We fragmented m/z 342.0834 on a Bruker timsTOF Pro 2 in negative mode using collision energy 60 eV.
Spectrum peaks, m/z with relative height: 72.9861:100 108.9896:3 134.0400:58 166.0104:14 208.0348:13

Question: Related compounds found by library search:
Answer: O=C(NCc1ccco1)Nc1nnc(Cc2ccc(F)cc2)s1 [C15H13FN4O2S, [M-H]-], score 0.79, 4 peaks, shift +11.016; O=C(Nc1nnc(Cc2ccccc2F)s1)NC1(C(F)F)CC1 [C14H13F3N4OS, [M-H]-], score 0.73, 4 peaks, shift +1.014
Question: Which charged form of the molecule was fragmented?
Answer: [M-H]-
Question: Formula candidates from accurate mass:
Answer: C16H14FN5OS (+1.1 ppm), C10H17Cl2F2N7 (+4.7 ppm), C11H20F2N3O3PS (-7.1 ppm), C13H18N3O6P (-7.7 ppm), C10H13N7O7 (+8.8 ppm); 80 CHNOPSFCl formulas within 10 ppm
Question: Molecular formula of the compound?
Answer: C16H14FN5OS
Question: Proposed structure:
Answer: n1nc(Cc2cccc(F)c2)sc1NC(=O)NCc1ccccn1
